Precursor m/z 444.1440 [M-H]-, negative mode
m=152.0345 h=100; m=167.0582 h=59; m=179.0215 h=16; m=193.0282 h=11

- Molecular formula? C21H24ClN5O4
- Predicted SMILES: n1nc(N2CCCC(C(=O)Nc3cc(OC)c(OC)c(OC)c3)C2)n2cc(Cl)ccc12
- Identify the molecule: 1-{6-CHLORO-[1,2,4]TRIAZOLO[4,3-A]PYRIDIN-3-YL}-N-(3,4,5-TRIMETHOXYPHENYL)PIPERIDINE-3-CARBOXAMIDE
- Which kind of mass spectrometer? Orbitrap ID-X
- CE: NCE 60%
